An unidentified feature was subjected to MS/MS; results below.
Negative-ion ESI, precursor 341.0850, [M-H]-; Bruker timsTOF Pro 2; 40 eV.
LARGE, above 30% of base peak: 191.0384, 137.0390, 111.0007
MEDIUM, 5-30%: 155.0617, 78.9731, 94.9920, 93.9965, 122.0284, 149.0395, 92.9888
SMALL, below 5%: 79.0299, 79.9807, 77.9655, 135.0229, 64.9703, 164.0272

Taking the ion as [M-H]-, the neutral mass is 341.0850 + 1.0073 = 342.0923 Da.
98 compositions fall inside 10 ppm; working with C14H19ClN4O2S (+1.6 ppm; RDBE 7).
So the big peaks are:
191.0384 C10H8ClN2-, loss of C4H10N2O2S
155.0617 C10H7N2-, loss of C4H11ClN2O2S
137.0390 C3H9N2O2S-, loss of C11H9ClN2
111.0007 C6H4Cl-, loss of C8H14N4O2S
94.9920 H3N2O2S-, loss of C14H15ClN2
93.9965 CH4NO2S-, loss of C13H14ClN3
78.9731 HNO2S-, loss of C14H17ClN3
The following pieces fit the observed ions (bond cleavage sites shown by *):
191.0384 *C(c1ccc(Cl)cc1)n1ccnc1
155.0617 *c1ccc(C(*)n2ccnc2)cc1
137.0390 *NS(=O)(=O)NCCC
111.0007 *c1ccc(Cl)cc1
So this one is {[2-(4-chlorophenyl)-2-(1H-imidazol-1-yl)ethyl]sulfamoyl}(propyl)amine, C14H19ClN4O2S, with SMILES c1cc(C(CNS(=O)(=O)NCCC)n2ccnc2)ccc1Cl.
